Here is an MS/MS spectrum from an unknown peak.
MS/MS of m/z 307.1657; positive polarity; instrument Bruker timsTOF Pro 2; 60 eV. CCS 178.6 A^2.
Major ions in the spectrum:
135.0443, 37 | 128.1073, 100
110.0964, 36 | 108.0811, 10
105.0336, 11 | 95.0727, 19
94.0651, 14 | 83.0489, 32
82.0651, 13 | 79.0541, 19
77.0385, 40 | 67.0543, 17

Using [M+H]+, the arithmetic 307.1657 - 1.0073 gives 306.1584 Da for M.
24 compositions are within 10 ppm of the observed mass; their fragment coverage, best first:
C16H22N2O4 +1.5 ppm, 100%
C14H19FN6O -6.6 ppm, 89%
C9H22N8O2S -0.7 ppm, 86%
C10H23N6O3P +4.9 ppm, 86%
Fragment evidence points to C16H22N2O4; deviation +1.5 ppm, 7 rings plus double bonds.
Observed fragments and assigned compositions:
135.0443 C8H7O2+, loss of C8H16N2O2
128.1073 C7H14NO+, loss of C9H9NO3
110.0964 C7H12N+, loss of C9H11NO4
95.0727 C6H9N+, loss of C10H14NO4
94.0651 C6H8N+, loss of C10H15NO4
83.0489 C5H7O+, loss of C11H16N2O3
79.0541 C6H7+, loss of C10H16N2O4
77.0385 C6H5+, loss of C10H18N2O4; phenyl
67.0543 C5H7+, loss of C11H16N2O4
These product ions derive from O=C(CN1CCC(CO)CC1)NCc1cccc2c1OCO2, molecular formula C16H22N2O4.
